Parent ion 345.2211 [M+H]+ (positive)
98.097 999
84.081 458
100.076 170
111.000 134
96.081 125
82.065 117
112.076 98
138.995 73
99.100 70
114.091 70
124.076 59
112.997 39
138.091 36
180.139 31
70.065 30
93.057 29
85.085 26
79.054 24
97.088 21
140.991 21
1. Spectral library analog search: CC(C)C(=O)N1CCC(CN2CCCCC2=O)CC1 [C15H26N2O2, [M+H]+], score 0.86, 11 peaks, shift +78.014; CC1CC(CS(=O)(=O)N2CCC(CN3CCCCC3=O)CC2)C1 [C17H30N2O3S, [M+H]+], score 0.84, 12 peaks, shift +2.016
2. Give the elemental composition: C17H32N2O3S
3. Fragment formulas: 124.076 C7H10NO+; 114.091 C6H12NO+; 112.076 C6H10NO+; 100.076 C5H10NO+; 98.097 C6H12N+; 96.081 C6H10N+; 84.081 C5H10N+; 82.065 C5H8N+
4. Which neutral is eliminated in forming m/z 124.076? C10H23NO2S
5. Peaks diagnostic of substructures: 84.081 = tetrahydropyridinium (piperidine type)
6. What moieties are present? lactam, sulfonamide, piperidine
7. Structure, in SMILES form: CC(C)(C)CCS(=O)(=O)N1CCC(CN2CCCCC2=O)CC1
8. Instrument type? Bruker timsTOF Pro 2
9. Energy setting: 60 eV
10. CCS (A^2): 184.7
